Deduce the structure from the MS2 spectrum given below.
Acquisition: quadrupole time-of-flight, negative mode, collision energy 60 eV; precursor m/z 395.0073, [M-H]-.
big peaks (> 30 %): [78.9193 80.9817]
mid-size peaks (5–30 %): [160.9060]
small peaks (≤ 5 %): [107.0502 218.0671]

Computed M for [M-H]-: 395.0073 + 1.0073 = 396.0146
The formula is C16H17BrN2O3S (+0.6 ppm, RDBE 9).
MS2 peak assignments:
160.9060 C4H2BrS-, loss of C12H14N2O3
107.0502 C7H7O-, loss of C9H9BrN2O2S
80.9817 C4HS-, loss of C12H15BrN2O3
78.9193 Br-, loss of C16H16N2O3S; bromide
It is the C16H17BrN2O3S compound drawn as COc1cccc(CNC(=O)C(C)NC(=O)c2ccc(Br)s2)c1.
